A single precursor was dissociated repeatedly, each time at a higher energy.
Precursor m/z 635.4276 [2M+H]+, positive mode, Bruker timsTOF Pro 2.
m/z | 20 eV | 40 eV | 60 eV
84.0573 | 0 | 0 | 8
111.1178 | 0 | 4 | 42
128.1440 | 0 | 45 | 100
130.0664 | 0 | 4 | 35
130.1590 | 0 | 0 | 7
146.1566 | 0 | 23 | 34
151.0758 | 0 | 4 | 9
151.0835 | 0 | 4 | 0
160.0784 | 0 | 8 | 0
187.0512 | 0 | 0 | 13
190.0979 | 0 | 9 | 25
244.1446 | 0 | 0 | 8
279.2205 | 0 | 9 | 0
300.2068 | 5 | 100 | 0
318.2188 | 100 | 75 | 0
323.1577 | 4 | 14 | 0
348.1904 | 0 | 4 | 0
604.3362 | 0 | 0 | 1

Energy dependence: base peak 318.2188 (C18H28N3O2+) at low CE -> 128.1440 (C8H18N+) at high CE.
Fragments: 318.2188 C18H28N3O2+, 190.0979 C10H12N3O+, 146.1566 C8H20NO+, 130.0664 C9H8N+, 128.1440 C8H18N+, 111.1178 C8H15+
Formula: C18H27N3O2
Smiles: CC(NC(=O)NCC(C)(C)C(O)C(C)C)c1cccc(C#N)c1
